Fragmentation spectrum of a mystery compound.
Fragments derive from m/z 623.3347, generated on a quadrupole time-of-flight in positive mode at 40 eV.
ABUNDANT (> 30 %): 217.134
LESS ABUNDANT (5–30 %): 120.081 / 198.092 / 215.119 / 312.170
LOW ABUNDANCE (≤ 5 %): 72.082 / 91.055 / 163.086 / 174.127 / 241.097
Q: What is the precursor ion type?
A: [2M+H]+
Q: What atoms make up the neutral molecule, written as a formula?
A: C18H21N3O2
Q: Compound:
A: 3-(cyclopropylmethyl)-1-({4-[(2-oxo-1,2-dihydropyridin-1-yl)methyl]phenyl}methyl)urea
Q: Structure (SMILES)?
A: O=C(NCc1ccc(Cn2ccccc2=O)cc1)NCC1CC1
